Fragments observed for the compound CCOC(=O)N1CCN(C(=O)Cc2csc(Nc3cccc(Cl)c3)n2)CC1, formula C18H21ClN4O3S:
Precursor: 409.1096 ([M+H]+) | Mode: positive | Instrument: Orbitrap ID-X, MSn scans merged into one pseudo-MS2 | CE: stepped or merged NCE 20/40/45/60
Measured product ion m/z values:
m/z & relative abundance & annotation \\
42.0338 & 56 & C2H4N+ \\
44.0494 & 73 & C2H6N+ \\
44.9793 & 155 &  \\
70.0650 & 93 & C4H8N+ \\
70.9949 & 164 &  \\
86.0058 & 146 & C3H4NS+ \\
87.0915 & 107 & C4H11N2+ \\
98.9898 & 83 &  \\
113.0708 & 231 & C5H9N2O+ \\
114.0007 & 169 &  \\
143.0602 & 59 &  \\
155.9667 & 55 &  \\
159.1126 & 157 & C7H15N2O2+ \\
179.0370 & 75 &  \\
182.9778 & 66 &  \\
187.0324 & 143 & C10H7N2S+ \\
188.0402 & 458 & C10H8N2S+ \\
223.0091 & 1000 & C10H8ClN2S+ \\
251.0040 & 494 & C11H8ClN2OS+ \\
409.1087 & 713 & C18H22ClN4O3S+ \\
